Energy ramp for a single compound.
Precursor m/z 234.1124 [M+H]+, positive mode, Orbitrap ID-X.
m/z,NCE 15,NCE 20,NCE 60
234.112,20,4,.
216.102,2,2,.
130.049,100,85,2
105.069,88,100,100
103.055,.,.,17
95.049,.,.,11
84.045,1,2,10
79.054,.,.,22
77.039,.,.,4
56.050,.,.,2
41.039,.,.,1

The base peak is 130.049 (C5H8NO3+) when the collision energy is low and 105.069 (C8H9+) when it is high.
Q: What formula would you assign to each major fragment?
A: 130.049 C5H8NO3+; 105.069 C8H9+; 103.055 C8H7+; 95.049 C6H7O+; 79.054 C6H7+
Q: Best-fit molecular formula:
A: C13H15NO3
Q: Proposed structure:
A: CC(c1ccccc1)N1CC(C(=O)O)CC1=O
